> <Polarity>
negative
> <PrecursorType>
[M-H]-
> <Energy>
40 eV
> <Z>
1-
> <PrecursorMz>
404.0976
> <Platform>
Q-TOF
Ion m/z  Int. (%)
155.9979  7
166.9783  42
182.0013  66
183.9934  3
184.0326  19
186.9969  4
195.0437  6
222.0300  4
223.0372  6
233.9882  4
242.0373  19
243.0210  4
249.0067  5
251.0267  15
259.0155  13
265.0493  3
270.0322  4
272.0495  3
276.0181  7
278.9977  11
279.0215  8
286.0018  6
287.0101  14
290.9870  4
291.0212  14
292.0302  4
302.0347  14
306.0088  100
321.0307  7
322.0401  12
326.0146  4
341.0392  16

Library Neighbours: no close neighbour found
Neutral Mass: 405.1067
Formula: C17H19ClF3N3O3
Fragments: 341.0392 C14H10ClF2N3O3-; 184.0326 C7H4F2N3O-; 182.0013 C8H5ClNO2-
Smiles: Clc1cc(C(=O)NC(c2cnn(C)c2)C(F)(F)F)cc(OC)c1OC(C)C
